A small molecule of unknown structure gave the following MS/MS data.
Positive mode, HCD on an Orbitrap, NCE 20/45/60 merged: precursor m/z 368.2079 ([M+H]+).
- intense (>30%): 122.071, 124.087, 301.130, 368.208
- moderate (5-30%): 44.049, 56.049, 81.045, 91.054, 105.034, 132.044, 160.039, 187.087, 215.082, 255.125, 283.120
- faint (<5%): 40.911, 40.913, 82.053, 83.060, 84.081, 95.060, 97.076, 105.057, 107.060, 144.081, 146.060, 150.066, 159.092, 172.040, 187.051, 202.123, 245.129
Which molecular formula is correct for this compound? C20H25N5O2. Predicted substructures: amide, urea, benzene ring, piperidine, imidazole. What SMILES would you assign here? C1CN(C(=O)NCc2ccc(C(=O)N3CCCCC3)cc2)Cc2cncn21.
